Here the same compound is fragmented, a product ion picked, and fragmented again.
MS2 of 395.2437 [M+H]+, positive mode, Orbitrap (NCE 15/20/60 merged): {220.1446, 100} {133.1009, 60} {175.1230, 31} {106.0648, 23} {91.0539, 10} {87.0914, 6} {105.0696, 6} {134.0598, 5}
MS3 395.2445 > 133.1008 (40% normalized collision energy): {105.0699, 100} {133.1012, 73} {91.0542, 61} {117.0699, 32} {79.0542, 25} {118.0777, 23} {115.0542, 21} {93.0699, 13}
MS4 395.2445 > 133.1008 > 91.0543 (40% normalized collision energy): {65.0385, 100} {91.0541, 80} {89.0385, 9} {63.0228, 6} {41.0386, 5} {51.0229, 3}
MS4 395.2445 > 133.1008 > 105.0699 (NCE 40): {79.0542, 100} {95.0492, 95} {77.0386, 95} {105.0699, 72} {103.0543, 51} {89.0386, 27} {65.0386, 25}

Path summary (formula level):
C23H31N4O2+ -(C13H18N4O2)-> C10H13+ -(C3H6)-> C7H7+
C23H31N4O2+ -(C13H18N4O2)-> C10H13+ -(C2H4)-> C8H9+
FORMULA	C23H30N4O2
SMILES	Cc1cc(C)c(CNC(=O)N2CCN(C(C(N)=O)c3ccccc3)CC2)c(C)c1
